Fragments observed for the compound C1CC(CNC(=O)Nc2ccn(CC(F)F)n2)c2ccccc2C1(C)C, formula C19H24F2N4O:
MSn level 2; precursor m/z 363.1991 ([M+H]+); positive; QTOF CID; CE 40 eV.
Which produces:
<productMz>91.054 115.055 117.070 128.062 129.070 131.086 145.101 148.069 154.041 173.133 174.048 190.160 191.074</productMz>
<intensity>10.5 4.9 72.8 3.7 3.7 100.0 2.4 23.7 3.5 12.2 30.3 2.6 3.2</intensity>
Ion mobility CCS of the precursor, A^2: 181.8
